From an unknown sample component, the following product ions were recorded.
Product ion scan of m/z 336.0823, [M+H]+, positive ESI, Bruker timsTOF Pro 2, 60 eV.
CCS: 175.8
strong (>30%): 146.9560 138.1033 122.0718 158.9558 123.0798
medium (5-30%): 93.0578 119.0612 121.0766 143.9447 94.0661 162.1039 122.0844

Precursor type [M+H]+; M(neutral) = 336.0823 - 1.0073 = 335.0750 Da.
The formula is C14H18BrN5 (+1.4 ppm, RDBE 8).
Key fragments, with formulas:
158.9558 C4H4BrN2+, loss of C10H15N3
146.9560 C3H4BrN2+, loss of C11H15N3
138.1033 C7H12N3+, loss of C7H7BrN2
123.0798 C6H9N3+, loss of C8H10BrN2
122.0718 C6H8N3+, loss of C8H11BrN2
121.0766 C7H9N2+, loss of C7H10BrN3
119.0612 C7H7N2+, loss of C7H12BrN3
Candidate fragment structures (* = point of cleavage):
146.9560 *n1cc(Br)cn1
138.1033 *Nc1ccnc(C(C)C)n1
121.0766 *c1ccnc(C(C)C)n1
119.0612 *c1ccnc(C(C)C)n1
What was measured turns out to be c1nn(C2(CNc3ccnc(C(C)C)n3)CC2)cc1Br, i.e. C14H18BrN5.
